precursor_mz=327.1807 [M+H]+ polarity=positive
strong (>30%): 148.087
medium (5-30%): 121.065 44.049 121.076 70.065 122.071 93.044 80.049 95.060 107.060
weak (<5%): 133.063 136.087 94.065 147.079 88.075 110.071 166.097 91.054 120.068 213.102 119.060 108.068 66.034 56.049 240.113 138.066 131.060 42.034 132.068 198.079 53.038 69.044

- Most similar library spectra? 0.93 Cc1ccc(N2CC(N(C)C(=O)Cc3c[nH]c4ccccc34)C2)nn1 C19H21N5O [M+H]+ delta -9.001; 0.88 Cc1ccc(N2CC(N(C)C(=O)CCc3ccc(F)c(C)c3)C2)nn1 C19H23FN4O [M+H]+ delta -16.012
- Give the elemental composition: C18H22N4O2
- 2D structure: COc1cccc(CC(=O)N(C)C2CN(c3ccc(C)nn3)C2)c1
- Compound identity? 2-(3-methoxyphenyl)-N-methyl-N-[1-(6-methylpyridazin-3-yl)azetidin-3-yl]acetamide
- Instrument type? Orbitrap ID-X
- CE: NCE 60%
